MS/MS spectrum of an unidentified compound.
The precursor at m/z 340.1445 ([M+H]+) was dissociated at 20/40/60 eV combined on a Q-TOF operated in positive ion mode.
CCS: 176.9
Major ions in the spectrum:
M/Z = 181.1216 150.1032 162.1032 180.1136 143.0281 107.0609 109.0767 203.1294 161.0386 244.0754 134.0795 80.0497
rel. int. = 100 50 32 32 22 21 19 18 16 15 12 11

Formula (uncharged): C14H21N5O3S
Connectivity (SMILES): CCn1cc(C2OCCC2NS(=O)(=O)c2cn(C)c(C)n2)cn1
